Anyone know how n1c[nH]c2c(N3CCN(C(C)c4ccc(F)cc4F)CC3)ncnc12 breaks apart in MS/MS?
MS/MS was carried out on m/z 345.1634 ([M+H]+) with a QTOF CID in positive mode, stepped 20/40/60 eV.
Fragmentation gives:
HIGH	141.0516, 205.1203, 162.0782, 101.0392
MID	345.1640, 121.0455, 75.0238
LOW	136.0629, 135.0671
